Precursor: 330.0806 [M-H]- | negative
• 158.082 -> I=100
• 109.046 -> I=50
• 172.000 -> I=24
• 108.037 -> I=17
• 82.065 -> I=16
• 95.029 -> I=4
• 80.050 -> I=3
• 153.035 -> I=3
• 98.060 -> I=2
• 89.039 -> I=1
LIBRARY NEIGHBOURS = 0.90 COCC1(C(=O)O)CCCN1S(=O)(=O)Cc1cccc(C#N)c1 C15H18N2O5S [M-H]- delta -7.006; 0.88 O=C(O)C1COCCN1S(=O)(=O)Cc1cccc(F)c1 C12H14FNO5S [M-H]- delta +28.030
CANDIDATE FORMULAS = C14H18FNO5S (-3.3 ppm), C10H20ClFN3O4P (+4.5 ppm), C7H16ClF2N9S (-8.2 ppm); 66 CHNOPSFCl formulas within 10 ppm
FORMULA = C14H18FNO5S
PRECURSOR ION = C14H17FNO5S-
SMILES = COCC1(C(=O)O)CCCN1S(=O)(=O)Cc1cccc(F)c1
INSTRUMENT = Bruker timsTOF Pro 2
COLLISION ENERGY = 40 eV
CCS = 179.3
